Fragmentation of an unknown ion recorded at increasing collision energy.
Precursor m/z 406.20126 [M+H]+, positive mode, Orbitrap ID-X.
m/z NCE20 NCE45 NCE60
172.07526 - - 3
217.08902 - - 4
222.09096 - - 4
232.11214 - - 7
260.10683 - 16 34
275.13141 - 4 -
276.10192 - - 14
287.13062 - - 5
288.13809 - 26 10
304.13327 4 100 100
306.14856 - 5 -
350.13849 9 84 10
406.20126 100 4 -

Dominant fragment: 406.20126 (C25H28NO4+) at low energy, 304.13327 (C20H18NO2+) at high energy.
Fragments: 350.13849 C21H20NO4+; 304.13327 C20H18NO2+; 288.13809 C20H18NO+; 276.10192 C18H14NO2+; 260.10683 C18H14NO+
Formula: C25H27NO4
Smiles: Cc1nc2ccccc2c(-c2ccc3c(c2)CCCO3)c1C(OC(C)(C)C)C(=O)O
